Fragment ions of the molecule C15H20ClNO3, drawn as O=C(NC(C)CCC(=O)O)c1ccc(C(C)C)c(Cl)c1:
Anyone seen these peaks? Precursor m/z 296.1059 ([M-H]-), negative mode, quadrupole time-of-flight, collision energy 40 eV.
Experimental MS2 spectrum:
+++ (above 30% of base peak): 196.054 [C10H11ClNO-], 260.084 [C15H15ClNO-], 278.096 [C15H17ClNO2-]
++ (5-30%): 125.017, 250.100 [C14H17ClNO-], 252.117 [C14H19ClNO-], 296.104 [C15H19ClNO3-]
